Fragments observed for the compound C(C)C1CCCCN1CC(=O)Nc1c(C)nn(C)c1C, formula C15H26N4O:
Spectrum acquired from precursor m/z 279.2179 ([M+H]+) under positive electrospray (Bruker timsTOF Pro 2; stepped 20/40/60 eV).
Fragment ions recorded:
msms = {84.0810: 0.12, 95.0612: 0.02, 95.0861: 0.03, 98.0972: 0.15, 109.0765: 0.03, 126.1286: 1.00, 279.2184: 0.94}
Collision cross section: 168.2
